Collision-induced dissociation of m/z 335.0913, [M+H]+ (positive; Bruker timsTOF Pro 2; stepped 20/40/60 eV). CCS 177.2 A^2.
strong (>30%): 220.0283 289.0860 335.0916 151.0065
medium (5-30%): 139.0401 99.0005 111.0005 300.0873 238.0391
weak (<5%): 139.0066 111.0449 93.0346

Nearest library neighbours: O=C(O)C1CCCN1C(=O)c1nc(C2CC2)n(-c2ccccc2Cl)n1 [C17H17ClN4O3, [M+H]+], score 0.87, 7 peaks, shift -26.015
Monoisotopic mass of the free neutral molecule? 334.0833
Candidate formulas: C12H15F5O5 (+0.2 ppm), C20H14O5 (-0.3 ppm), C15H15ClN4O3 (+2.3 ppm), C13H20ClN2O4P (-2.7 ppm), C10H15ClF4N4O2 (+6.2 ppm); 98 CHNOPSFCl formulas within 10 ppm
Formula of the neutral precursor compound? C15H15ClN4O3
Write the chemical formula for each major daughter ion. 289.0860 C14H14ClN4O+; 220.0283 C10H7ClN3O+; 111.0005 C6H4Cl+
Structure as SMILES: Cc1nc(C(=O)N2CCCC2C(=O)O)nn1-c1ccc(Cl)cc1
